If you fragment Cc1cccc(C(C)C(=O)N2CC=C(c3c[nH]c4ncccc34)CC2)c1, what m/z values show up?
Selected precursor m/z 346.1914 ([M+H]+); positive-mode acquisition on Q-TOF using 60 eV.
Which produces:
91.0539 9
117.0699 4
119.0607 15
119.0858 16
131.0602 16
143.0614 3
144.0690 5
144.0827 3
145.0771 7
154.0660 7
155.0610 7
156.0687 39
168.0710 3
169.0753 13
170.0834 9
171.0921 100
181.0774 5
183.0906 5
196.0858 3
198.1028 21
